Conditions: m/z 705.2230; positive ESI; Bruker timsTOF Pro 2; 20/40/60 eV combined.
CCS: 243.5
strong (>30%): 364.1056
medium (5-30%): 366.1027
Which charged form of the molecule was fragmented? [2M+Na]+
Elemental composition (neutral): C13H19N5O4S
Unsaturation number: 7
